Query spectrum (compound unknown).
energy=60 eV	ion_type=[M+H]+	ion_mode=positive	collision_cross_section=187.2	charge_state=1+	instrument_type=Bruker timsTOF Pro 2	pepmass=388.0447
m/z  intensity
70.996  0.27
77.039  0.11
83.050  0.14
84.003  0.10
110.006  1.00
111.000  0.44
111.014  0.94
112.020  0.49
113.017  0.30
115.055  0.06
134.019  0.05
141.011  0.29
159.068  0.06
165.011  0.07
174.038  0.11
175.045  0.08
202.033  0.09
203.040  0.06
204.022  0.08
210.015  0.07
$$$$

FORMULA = C16H18ClNO4S2
SMILES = O=S(=O)(Cc1csc(COc2ccc(Cl)cc2)n1)CC1CCOC1
